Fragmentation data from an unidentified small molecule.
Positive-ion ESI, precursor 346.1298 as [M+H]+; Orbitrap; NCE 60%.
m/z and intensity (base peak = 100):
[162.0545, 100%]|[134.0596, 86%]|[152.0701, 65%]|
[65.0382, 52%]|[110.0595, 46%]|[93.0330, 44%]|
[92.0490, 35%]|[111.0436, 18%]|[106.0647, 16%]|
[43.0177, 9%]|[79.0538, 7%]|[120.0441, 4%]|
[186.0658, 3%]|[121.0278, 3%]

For [M+H]+ the neutral molecule weighs 346.1298 - 1.0073 = 345.1225.
Filtering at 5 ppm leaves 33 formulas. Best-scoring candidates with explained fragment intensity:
C19H15N5O2 -0.1 ppm, 100%
C10H17FN9O2P -0.5 ppm, 100%
C11H19N7O4S +1.7 ppm, 100%
C16H16FN5O3 -3.5 ppm, 100%
C17H20N3O3P -4.9 ppm, 100%
Rather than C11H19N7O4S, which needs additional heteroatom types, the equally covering C19H15N5O2 is selected (-0.1 ppm, RDBE 15).
The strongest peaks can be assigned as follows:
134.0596 C8H8NO+, loss of C11H8N4O
106.0647 C7H8N+, loss of C12H8N4O2
92.0490 C6H6N+, loss of C13H10N4O2
79.0538 C6H7+, loss of C13H9N5O2
43.0177 C2H3O+, loss of C17H13N5O
Structure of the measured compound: N-(3-{3-[3-(1H-PYRAZOL-5-YL)PHENYL]-1,2,4-OXADIAZOL-5-YL}PHENYL)ACETAMIDE, C19H15N5O2, CC(=O)Nc1cccc(-c2nc(-c3cccc(-c4ccn[nH]4)c3)no2)c1.
